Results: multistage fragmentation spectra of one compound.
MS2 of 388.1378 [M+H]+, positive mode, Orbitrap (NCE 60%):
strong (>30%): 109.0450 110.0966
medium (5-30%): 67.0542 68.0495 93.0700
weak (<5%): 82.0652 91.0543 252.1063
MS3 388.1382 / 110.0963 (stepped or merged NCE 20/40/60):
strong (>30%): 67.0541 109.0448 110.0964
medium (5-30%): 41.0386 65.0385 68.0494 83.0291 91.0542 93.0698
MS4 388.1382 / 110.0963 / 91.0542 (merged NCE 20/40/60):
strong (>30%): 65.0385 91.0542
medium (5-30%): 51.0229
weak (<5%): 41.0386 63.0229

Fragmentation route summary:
C21H23FNO3S+, minus C14H11FO3S gives C7H12N+, minus H5N gives C7H7+
Provide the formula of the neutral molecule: C21H22FNO3S
Candidate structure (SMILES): O=C(Cc1ccc(F)cc1)N1C2CCC1CC(S(=O)(=O)c1ccccc1)C2
